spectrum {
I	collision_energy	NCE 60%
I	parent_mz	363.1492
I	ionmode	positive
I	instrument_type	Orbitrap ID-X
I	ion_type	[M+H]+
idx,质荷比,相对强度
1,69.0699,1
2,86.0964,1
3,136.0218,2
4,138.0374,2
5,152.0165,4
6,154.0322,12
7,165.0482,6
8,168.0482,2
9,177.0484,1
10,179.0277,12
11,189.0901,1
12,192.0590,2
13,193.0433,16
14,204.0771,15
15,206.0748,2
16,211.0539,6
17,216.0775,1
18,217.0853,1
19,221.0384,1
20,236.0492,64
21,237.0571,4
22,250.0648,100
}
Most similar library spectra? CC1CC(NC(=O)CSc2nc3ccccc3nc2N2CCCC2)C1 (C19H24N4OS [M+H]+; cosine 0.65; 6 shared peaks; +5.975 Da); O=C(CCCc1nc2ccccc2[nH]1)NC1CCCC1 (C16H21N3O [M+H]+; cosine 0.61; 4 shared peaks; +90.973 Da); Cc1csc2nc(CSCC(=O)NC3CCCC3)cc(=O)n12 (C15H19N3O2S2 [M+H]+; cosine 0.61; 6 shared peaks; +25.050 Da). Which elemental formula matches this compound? C17H22N4O3S. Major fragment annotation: 250.0648 C11H12N3O2S+; 236.0492 C10H10N3O2S+; 204.0771 C10H10N3O2+. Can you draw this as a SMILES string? Cc1cnc2c(c1SCC(=O)NC1CCCC1)c(=O)n(C)c(=O)n2C.
